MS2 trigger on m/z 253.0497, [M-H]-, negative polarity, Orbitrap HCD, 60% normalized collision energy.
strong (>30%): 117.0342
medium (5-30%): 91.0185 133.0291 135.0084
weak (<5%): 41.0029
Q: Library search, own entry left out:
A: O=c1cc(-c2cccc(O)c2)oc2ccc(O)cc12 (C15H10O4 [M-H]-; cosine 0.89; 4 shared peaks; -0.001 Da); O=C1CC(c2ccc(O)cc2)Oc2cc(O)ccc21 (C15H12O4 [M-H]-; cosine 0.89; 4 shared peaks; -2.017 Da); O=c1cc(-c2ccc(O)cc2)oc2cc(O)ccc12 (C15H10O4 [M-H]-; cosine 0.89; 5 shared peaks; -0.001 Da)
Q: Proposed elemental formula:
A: C15H10O4
Q: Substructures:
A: phenol; benzene ring
Q: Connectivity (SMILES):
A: O=c1cc(-c2ccc(O)cc2)oc2cccc(O)c12
Q: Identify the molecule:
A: 4',5-Dihydroxyflavone
